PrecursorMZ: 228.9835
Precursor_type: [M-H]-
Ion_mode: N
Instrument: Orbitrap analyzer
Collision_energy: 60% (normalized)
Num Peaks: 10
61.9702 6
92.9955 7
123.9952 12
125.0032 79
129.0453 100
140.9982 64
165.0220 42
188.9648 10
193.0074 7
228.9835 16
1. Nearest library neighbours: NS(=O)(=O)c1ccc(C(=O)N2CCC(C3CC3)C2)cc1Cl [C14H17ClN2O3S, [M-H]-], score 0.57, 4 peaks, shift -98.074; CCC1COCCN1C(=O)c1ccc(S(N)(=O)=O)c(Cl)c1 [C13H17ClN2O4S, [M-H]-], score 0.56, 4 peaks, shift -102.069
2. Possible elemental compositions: C10H8Cl2O2 (+2.8 ppm), C7H7N2O3PS (-3.1 ppm), C8H7ClN2O2S (-3.9 ppm), C5H10O6S2 (-4.8 ppm); 11 CHNOPSFCl formulas within 5 ppm
3. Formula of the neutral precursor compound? C8H7ClN2O2S
4. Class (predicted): Benzothiadiazines
5. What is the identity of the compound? diazoxide
6. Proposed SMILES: CC1=NS(=O)(=O)c2cc(Cl)ccc2N1
